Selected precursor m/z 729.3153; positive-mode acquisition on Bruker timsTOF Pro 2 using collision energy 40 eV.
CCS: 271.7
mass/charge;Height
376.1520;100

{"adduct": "[2M+Na]+", "neutral_mass": "353.1627", "formula": "C21H23NO4"}
